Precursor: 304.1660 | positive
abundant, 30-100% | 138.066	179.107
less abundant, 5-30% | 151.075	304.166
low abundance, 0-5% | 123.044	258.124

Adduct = [M+H]+
Candidate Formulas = C16H21N3O3 (+1.4 ppm), C11H24F3N3OS (-1.6 ppm), C12H25F3NO2P (+4.0 ppm); 12 CHNOPSFCl formulas within 5 ppm
Formula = C16H21N3O3
Fragments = 179.107 C11H15O2+; 151.075 C9H11O2+; 138.066 C6H8N3O+
Groups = benzene ring; pyrimidine
Smiles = CCOc1ccc(CNc2nc(=O)cc(C)[nH]2)cc1OCC
Instrument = Orbitrap ID-X
Collision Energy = NCE 20
